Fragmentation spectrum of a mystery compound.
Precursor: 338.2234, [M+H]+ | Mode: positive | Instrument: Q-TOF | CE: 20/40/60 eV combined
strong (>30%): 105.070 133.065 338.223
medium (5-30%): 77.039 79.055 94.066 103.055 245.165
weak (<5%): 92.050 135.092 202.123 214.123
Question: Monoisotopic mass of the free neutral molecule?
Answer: 337.2154
Question: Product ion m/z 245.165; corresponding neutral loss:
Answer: C6H7N
Question: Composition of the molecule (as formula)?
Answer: C21H27N3O
Question: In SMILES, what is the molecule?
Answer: Cc1ccc(C(=O)N2CCC(CN(C)Cc3cccnc3)C2)cc1C
Question: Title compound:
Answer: {[1-(3,4-dimethylbenzoyl)pyrrolidin-3-yl]methyl}(methyl)[(pyridin-3-yl)methyl]amine
